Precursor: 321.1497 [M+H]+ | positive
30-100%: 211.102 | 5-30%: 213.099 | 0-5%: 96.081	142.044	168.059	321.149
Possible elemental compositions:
C14H20N6OS (+1.5 ppm), C21H20O3 (+3.7 ppm), C8H22F2N6O3S (-5.6 ppm), C16H21ClN4O (+6.4 ppm), C18H22ClFN2 (-9.8 ppm); 41 CHNOPSFCl formulas within 10 ppm
Give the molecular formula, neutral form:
C14H20N6OS
Moieties:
tertiary amine; piperazine
Q: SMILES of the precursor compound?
Cc1nsc(N2CCN(C(C)c3nc(C4CC4)no3)CC2)n1
Which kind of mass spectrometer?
Bruker timsTOF Pro 2
CE:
20 eV
CCS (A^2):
181.4
